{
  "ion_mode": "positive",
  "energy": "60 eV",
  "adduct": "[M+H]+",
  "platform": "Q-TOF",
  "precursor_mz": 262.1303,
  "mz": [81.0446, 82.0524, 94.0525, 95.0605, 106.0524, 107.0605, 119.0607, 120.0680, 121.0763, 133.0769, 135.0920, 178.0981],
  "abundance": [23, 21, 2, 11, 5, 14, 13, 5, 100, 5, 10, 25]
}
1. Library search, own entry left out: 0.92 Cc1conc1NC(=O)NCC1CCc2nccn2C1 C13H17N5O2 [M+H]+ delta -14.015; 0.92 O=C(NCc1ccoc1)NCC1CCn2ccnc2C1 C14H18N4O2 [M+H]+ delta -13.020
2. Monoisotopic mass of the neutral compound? 261.1226
3. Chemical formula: C12H15N5O2
4. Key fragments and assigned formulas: 178.0981 C9H12N3O+, 121.0763 C7H9N2+, 107.0605 C6H7N2+, 82.0524 C4H6N2+, 81.0446 C4H5N2+
5. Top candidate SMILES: O=C(NCC1CCc2nccn2C1)Nc1ccon1
6. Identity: 3-({5H,6H,7H,8H-imidazo[1,2-a]pyridin-6-yl}methyl)-1-(1,2-oxazol-3-yl)urea
